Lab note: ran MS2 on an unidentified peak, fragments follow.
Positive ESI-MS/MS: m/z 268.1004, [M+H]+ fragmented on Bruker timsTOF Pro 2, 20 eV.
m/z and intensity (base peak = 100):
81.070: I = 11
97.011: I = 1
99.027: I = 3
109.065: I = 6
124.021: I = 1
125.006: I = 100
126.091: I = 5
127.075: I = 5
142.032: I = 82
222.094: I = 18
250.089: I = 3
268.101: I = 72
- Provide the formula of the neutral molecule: C13H17NO3S
- Moieties: carboxylic acid; amide; thiophene
- Deduced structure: C1CC(NC(=O)c2sccc2C)CCC1C(=O)O
